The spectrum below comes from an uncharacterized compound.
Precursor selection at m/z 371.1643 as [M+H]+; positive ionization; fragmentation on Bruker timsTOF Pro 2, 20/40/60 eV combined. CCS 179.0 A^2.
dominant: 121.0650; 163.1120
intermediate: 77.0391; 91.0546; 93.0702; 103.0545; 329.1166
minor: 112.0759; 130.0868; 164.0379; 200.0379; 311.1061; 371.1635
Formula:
C17H26N2O5S
Which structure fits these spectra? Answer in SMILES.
CC(C)Oc1ccc(CCNS(=O)(=O)N2CCC(C(=O)O)CC2)cc1
Compound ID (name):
1-({2-[4-(propan-2-yloxy)phenyl]ethyl}sulfamoyl)piperidine-4-carboxylic acid
